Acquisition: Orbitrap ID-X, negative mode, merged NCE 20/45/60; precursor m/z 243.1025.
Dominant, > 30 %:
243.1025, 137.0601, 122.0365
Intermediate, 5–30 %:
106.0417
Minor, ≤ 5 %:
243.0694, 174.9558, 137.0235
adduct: [M-H]-
formula: C15H16O3
np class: Shikimates and Phenylpropanoids; Stilbenoids
smiles: COc1cc(O)cc(CCc2ccccc2O)c1
name: Batatasin IV
reported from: Dioscorea alata, Dioscorea rotundata and 3 more
